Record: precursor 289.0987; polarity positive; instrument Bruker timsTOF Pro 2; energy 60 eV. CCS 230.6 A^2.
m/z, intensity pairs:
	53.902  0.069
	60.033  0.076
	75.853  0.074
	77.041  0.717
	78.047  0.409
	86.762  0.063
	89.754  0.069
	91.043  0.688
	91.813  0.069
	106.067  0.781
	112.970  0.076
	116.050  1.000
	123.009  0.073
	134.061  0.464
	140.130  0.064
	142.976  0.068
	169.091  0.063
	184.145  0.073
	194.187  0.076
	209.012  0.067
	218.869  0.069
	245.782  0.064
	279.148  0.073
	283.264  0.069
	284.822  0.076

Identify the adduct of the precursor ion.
[M+H]+
Which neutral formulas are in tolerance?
C15H13FN2O3 (+1.4 ppm), C7H17FN4O5S (+3.7 ppm), C14H18ClFO3 (-5.0 ppm), C8H18F2N4OS2 (+8.4 ppm), C23H12 (-8.6 ppm); 48 CHNOPSFCl formulas within 10 ppm
Elemental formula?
C15H13FN2O3
Please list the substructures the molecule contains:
carboxylic acid, amide, aniline nitrogen, benzene ring, aryl fluoride
Elucidated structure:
CNc1ccccc1C(=O)Nc1ccc(F)c(C(=O)O)c1
